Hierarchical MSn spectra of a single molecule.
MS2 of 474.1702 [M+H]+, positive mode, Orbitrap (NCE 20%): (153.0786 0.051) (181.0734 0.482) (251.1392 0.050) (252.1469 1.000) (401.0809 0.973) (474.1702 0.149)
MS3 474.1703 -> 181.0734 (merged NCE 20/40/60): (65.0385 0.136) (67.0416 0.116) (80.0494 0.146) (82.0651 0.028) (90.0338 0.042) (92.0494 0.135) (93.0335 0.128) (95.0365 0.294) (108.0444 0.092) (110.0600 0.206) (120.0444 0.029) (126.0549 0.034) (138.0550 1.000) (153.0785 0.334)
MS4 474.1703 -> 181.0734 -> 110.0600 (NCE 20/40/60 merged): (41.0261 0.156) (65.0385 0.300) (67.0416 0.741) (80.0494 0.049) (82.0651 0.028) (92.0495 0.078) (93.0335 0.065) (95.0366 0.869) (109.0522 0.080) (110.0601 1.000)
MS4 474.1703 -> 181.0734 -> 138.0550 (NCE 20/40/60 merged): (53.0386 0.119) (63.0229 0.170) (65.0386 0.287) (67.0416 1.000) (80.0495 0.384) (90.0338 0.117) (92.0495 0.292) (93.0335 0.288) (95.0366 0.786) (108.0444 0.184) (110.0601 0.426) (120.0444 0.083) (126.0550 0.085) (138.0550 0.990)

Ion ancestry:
C23H28N3O6S+ -(C14H17N2O3S)-> C9H11NO3+ -(C2H3O)-> C7H8NO2+
1. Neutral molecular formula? C23H27N3O6S
2. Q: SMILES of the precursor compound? CCN(CC)C(=O)c1cc(NS(=O)(=O)c2ccc3[nH]c(=O)cc(C)c3c2)c(OC)c(OC)c1
